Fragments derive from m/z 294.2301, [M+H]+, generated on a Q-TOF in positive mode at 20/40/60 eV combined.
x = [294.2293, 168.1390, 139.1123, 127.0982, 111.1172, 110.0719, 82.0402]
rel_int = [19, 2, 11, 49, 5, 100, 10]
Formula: C15H27N5O
Smiles: CCn1ncc(CNC(=O)C(CN)C2CCCCCC2)n1
